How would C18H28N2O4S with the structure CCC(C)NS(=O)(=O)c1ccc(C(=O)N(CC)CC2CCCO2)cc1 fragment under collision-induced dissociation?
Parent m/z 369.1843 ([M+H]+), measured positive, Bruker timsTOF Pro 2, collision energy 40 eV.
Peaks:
(92.051,32)[C6H6N+] (105.035,265)[C7H5O+] (112.113,56)[C7H14N+] (120.045,155)[C7H6NO+] (120.081,26)[C8H10N+] (121.029,195)[C7H5O2+] (148.076,34)[C9H10NO+] (176.108,556)[C11H14NO+] (184.007,365)[C7H6NO3S+] (212.038,41)[C9H10NO3S+] (229.065,84) (240.069,999)[C11H14NO3S+] (285.128,94)[C13H21N2O3S+] (369.182,25)[C18H29N2O4S+]
Ion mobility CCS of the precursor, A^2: 262.5
